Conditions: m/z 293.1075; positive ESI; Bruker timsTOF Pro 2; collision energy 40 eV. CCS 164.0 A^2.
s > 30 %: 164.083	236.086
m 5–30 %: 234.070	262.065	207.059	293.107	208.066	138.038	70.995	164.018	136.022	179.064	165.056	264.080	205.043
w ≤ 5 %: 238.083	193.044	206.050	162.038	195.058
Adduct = [M+H]+
Formula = C13H16N4O2S
Smiles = c1(C)c(C)nn(C)c(=O)c1-c1nc(C)c(C(=O)NC)s1
